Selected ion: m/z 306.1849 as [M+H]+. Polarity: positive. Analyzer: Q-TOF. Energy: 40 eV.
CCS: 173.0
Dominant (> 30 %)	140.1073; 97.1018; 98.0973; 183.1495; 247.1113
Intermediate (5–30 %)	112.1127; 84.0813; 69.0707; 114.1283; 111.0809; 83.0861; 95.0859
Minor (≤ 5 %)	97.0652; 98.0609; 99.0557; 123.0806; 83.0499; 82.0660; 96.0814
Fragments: 247.1113 C10H19N2O3S+; 183.1495 C10H19N2O+; 140.1073 C8H14NO+; 112.1127 C7H14N+; 98.0973 C6H12N+; 97.1018 C7H13+; 84.0813 C5H10N+; 69.0707 C5H9+
Formula: C13H27N3O3S
Smiles: C1CN(C(=O)NCCS(=O)(=O)NC(C)C)CC(C)C1C
